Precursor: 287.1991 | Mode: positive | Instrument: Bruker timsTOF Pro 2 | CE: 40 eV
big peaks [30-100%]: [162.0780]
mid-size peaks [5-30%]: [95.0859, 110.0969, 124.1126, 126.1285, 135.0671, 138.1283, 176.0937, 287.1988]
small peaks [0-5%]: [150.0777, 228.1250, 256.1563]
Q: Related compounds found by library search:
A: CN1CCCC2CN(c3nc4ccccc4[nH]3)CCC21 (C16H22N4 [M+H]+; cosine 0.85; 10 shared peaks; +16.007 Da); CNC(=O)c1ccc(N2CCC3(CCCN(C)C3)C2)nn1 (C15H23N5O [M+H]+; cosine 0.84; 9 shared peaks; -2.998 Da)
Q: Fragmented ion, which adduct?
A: [M+H]+
Q: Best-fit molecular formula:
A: C15H22N6
Q: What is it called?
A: 7-methyl-2-{2-methyl-[1,2,4]triazolo[1,5-b]pyridazin-6-yl}-2,7-diazaspiro[4.5]decane
Q: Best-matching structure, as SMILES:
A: c1(N2CCC3(CCCN(C)C3)C2)ccc2nc(C)nn2n1
